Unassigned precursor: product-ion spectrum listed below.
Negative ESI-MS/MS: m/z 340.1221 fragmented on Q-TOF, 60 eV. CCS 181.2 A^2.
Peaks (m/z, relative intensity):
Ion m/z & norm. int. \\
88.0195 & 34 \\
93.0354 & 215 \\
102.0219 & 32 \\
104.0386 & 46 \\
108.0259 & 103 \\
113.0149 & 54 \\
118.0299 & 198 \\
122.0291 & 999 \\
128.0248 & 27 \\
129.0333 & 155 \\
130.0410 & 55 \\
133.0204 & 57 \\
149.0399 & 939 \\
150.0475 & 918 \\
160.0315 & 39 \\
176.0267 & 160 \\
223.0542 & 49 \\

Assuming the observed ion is [M-H]-, M is 340.1221 + 1.0073 = 341.1294 Da.
54 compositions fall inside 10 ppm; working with C17H16FN5O2 (+1.7 ppm; RDBE 12).
Identify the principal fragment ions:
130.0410 C7H4N3-, loss of C10H11FN2O2
129.0333 C9H5O-, loss of C8H10FN5O
118.0299 C7H4NO-, loss of C10H11FN4O
108.0259 C6H3FN-, loss of C11H12N4O2
88.0195 C6H2N-, loss of C11H13FN4O2
Rough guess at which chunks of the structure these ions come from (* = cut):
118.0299 *NC(=O)c1ccccc1*
108.0259 *Nc1cc(*)ccc1F
It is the C17H16FN5O2 compound drawn as CC(C)Oc1ccccc1C(=O)Nc1cc(-n2cnnn2)ccc1F.
